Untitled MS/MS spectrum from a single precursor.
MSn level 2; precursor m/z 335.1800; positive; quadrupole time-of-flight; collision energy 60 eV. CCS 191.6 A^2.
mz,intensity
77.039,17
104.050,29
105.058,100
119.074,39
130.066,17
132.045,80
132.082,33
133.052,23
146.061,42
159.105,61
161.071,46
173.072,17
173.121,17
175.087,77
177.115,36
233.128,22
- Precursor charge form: [M+H]+
- Empirical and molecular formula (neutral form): C18H26N2O2S
- SMILES: C1CN(C(=O)c2ccc(N3CCC(O)CC3)cc2)C(CCC)S1
